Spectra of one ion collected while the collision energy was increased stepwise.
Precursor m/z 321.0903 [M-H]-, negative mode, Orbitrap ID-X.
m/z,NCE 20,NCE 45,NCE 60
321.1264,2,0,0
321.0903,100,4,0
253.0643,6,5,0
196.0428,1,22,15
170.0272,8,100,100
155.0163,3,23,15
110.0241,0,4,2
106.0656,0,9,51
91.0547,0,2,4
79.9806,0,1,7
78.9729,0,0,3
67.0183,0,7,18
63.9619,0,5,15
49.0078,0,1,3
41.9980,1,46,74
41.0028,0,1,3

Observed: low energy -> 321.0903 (C15H17N2O4S-) base peak; high energy -> 170.0272 (C7H8NO2S-) base peak.
Interpreted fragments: 196.0428 C9H10NO2S-; 170.0272 C7H8NO2S-; 155.0163 C7H7O2S-; 106.0656 C7H8N-; 67.0183 C4H3O-; 63.9619 O2S-; 41.9980 CNO-. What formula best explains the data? C15H18N2O4S. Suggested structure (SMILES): Cc1ccc(S(=O)(=O)NCCCNC(=O)c2ccco2)cc1.
